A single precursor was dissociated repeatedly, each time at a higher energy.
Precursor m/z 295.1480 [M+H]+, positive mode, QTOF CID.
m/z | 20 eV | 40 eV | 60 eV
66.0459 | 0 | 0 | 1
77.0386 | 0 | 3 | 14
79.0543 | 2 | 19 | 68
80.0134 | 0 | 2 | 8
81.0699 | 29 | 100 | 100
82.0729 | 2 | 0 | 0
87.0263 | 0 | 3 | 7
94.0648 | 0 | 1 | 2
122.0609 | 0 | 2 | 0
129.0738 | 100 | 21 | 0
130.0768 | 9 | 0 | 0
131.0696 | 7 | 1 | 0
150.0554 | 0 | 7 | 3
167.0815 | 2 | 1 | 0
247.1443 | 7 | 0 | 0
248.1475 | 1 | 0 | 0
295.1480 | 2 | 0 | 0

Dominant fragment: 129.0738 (C7H13S+) at low energy, 81.0699 (C6H9+) at high energy.
1. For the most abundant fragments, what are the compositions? 129.0738 C7H13S+; 81.0699 C6H9+; 79.0543 C6H7+; 77.0386 C6H5+
2. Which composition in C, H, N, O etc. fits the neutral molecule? C15H22N2O2S
3. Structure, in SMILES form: CSC1CCCCC1NC(=O)c1onc2c1CCCC2
